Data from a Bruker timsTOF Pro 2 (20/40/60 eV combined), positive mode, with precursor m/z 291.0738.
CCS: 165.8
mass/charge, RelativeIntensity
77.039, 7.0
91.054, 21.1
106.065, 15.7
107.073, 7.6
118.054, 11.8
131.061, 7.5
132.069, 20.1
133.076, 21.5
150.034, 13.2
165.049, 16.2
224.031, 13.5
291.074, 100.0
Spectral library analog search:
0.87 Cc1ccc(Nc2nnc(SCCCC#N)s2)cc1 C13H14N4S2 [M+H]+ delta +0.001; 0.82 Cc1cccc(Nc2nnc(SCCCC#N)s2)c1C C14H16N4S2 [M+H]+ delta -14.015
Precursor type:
[M+H]+
Q: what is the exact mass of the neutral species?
290.0660
Which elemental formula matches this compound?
C13H14N4S2
Parent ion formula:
C13H15N4S2+
Substructure-indicative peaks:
77.039 = phenyl
Calc. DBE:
9
Functional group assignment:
aniline nitrogen; nitrile; thioether; benzene ring
Annotation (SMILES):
Cc1cccc(Nc2nnc(SCCCC#N)s2)c1
